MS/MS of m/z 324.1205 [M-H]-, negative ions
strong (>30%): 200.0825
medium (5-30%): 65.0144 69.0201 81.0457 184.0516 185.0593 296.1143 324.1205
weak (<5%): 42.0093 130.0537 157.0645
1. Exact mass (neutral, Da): 325.1287
2. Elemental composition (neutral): C15H15N7O2
3. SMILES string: Cn1ccnc1C(=O)c1ccc(NC(=O)CCn2cnnn2)cc1
4. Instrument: Orbitrap ID-X, MSn scans merged into one pseudo-MS2
5. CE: NCE 20/30/40/60 merged
